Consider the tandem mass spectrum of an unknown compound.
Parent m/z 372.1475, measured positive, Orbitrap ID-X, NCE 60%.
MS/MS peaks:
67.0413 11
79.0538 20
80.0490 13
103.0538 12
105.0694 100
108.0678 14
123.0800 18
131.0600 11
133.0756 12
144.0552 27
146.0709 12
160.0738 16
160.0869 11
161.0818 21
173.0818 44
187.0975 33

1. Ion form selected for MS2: [M+H]+
2. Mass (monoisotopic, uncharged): 371.1416
3. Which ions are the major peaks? 187.0975 C10H11N4+, 173.0818 C9H9N4+, 105.0694 C8H9+
4. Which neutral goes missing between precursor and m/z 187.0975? C8H11NO2S
5. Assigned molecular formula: C18H21N5O2S
6. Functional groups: sulfonamide; benzene ring
7. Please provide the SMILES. Cc1ccc(C)c(S(=O)(=O)NCCNc2ccc(-n3cccc3)nn2)c1
